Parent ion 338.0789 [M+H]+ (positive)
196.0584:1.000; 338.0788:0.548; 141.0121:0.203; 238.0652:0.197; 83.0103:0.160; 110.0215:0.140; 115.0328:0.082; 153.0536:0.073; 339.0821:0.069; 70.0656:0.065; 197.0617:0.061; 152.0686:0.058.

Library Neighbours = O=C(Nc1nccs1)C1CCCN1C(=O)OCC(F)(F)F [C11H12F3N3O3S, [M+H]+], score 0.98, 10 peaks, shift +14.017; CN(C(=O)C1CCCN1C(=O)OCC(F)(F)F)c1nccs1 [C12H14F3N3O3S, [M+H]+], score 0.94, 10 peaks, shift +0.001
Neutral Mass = 337.0708
Formula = C12H14F3N3O3S
Precursor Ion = C12H15F3N3O3S+
Diagnostic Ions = 70.0656 = pyrrolinium (proline/pyrrolidine immonium)
Smiles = C(F)(F)(F)COC(=O)N1CCCC1C(=O)Nc1nc(C)cs1
Instrument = Bruker timsTOF Pro 2
Collision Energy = 20/40/60 eV combined
Ccs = 169.3
